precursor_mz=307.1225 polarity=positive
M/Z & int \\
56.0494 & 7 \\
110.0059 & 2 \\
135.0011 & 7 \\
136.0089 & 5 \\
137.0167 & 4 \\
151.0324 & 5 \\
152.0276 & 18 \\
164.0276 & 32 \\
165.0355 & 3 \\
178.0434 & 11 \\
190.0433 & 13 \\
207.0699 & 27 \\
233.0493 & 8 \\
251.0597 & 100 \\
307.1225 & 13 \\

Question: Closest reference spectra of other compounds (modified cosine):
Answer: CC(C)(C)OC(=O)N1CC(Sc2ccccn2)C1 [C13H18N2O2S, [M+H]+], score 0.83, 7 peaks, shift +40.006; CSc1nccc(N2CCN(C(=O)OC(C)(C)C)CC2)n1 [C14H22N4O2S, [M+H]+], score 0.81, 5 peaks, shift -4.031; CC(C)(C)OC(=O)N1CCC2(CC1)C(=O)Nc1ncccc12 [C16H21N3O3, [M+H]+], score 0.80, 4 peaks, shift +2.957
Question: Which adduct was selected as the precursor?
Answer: [M+H]+
Question: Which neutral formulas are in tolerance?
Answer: C14H18N4O2S (+0.6 ppm), C13H20ClFN2O3 (+1.9 ppm), C11H19FN4O3S (-3.2 ppm), C12H23N2O3PS (-4.8 ppm); 22 CHNOPSFCl formulas within 5 ppm
Question: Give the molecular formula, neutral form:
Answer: C14H18N4O2S
Question: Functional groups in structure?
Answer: carbamate, thiophene, pyrimidine
Question: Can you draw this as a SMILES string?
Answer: CC(C)(C)OC(=O)NC1CN(c2ncnc3ccsc23)C1
Question: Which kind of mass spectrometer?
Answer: Orbitrap ID-X, MSn scans merged into one pseudo-MS2
Question: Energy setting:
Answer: stepped or merged NCE 15/20/40/60
